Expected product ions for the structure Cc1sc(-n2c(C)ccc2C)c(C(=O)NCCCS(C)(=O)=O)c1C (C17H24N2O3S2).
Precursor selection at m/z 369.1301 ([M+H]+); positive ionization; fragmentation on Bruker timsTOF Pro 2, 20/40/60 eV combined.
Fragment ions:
156.0816 (4), 170.0969 (3), 171.1040 (3), 174.0373 (4, C10H8NS+), 188.0535 (6, C11H10NS+), 189.0610 (12, C11H11NS+), 198.0917 (4), 199.0996 (10), 202.0326 (4), 203.0768 (4, C12H13NS+), 204.0845 (17, C12H14NS+), 216.0485 (6, C12H10NOS+), 217.0561 (26, C12H11NOS+), 232.0796 (100, C13H14NOS+), 234.0774 (6), 369.1307 (18, C17H25N2O3S2+)
CCS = 179.3
